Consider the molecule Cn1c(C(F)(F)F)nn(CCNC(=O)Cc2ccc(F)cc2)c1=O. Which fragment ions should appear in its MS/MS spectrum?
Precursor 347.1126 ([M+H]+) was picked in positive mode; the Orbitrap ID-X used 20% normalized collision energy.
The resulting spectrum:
{109.0448, 8} C7H6F+,{180.0821, 4} C10H11FNO+,{194.0538, 23} C6H7F3N3O+,{211.0804, 100} C6H10F3N4O+,{329.1026, 3} C14H13F4N4O+,{347.1129, 21} C14H15F4N4O2+
